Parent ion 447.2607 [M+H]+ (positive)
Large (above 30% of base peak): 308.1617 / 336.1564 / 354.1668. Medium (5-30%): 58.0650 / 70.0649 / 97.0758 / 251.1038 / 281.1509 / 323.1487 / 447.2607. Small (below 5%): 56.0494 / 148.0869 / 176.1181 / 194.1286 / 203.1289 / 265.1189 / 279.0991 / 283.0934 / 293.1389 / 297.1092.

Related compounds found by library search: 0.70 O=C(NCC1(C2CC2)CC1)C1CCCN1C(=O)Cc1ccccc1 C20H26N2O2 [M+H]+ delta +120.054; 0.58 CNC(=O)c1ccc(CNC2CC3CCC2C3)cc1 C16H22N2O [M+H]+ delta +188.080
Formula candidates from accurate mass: C24H38N4S2 (-0.8 ppm), C20H35FN4O6 (-1.4 ppm), C24H30N8O (-1.9 ppm); 52 CHNOPSFCl formulas within 5 ppm
Predicted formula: C24H30N8O
What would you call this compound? Trilaciclib
Predicted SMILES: CN1CCN(c2ccc(Nc3ncc4cc5n(c4n3)C3(CCCCC3)CNC5=O)nc2)CC1
Which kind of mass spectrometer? Orbitrap ID-X
Energy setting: 60% (normalized)
